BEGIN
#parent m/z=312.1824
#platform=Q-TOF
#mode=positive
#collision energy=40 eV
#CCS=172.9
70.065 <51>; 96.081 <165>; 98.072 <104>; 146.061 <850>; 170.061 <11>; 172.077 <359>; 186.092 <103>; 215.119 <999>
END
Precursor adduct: [M+H]+
So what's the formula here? C17H21N5O
Which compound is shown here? 2-{1-[(4,5-dimethyl-4H-1,2,4-triazol-3-yl)methyl]piperidin-3-yl}-1,3-benzoxazole
Inferred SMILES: Cc1nnc(CN2CCCC(c3nc4ccccc4o3)C2)n1C
